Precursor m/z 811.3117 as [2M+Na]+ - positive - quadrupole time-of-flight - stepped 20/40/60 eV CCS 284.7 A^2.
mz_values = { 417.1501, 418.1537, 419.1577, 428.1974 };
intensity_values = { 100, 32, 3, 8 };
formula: C22H20F2N4O
